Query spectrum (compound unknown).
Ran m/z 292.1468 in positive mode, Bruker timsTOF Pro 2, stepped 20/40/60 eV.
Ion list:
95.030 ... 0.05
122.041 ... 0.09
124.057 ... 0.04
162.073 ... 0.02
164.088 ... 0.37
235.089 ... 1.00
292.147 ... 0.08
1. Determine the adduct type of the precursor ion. [M+H]+
2. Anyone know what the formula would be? C15H18FN3O2
3. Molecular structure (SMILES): O=C(NC1CCCN(c2cccc(F)c2)C1=O)N1CCC1
4. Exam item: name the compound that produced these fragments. N-[1-(3-fluorophenyl)-2-oxopiperidin-3-yl]azetidine-1-carboxamide
